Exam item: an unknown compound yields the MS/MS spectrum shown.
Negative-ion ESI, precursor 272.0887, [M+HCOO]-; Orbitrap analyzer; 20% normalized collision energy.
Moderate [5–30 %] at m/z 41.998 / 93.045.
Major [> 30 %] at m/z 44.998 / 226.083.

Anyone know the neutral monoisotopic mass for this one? 227.0906. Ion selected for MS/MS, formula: C10H14N3O6-. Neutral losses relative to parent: CH2O2 (formic acid from the adduct) to 226.083. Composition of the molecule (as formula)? C9H13N3O4. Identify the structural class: Nucleosides, nucleotides, and analogues > Pyrimidine nucleosides > Pyrimidine 2-deoxyribonucleosides. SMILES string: Nc1ccn(C2CC(O)C(CO)O2)c(=O)n1.
